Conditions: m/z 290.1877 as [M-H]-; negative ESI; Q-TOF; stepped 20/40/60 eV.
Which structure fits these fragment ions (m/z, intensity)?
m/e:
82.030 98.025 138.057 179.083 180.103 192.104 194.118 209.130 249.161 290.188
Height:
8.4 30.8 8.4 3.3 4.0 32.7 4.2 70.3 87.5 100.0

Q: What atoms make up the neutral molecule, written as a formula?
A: C16H25N3O2
Q: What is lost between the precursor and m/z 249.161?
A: C2H3N
Q: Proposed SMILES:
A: CCC(CC#N)NC(=O)C1CC(=O)N(C2CCCCC2)C1
Q: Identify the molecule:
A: N-(1-cyanobutan-2-yl)-1-cyclohexyl-5-oxopyrrolidine-3-carboxamide
